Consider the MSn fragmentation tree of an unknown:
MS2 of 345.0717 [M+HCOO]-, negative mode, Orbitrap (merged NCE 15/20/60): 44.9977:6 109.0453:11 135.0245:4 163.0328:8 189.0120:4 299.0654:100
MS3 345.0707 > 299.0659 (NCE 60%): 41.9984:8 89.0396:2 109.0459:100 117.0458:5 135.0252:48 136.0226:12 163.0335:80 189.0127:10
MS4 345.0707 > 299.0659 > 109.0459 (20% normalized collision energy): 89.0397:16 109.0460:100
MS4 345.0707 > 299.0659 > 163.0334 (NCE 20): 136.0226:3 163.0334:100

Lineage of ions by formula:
C17H14FN2O3S- -(CH2O2)-> C16H12FN2OS- -(C9H6N2OS)-> C7H6F-
C17H14FN2O3S- -(CH2O2)-> C16H12FN2OS- -(C8H5FO)-> C8H7N2S-
State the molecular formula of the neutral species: C16H13FN2OS
SMILES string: Cc1nc2ccc(NC(=O)Cc3ccc(F)cc3)cc2s1
